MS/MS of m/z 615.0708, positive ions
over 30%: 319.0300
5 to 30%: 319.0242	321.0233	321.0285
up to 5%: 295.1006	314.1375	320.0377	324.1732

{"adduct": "[2M+Na]+", "formula": "C11H12N4O2S2", "instrument": "Bruker timsTOF Pro 2", "collision_energy": "20 eV", "ccs": "236.6"}
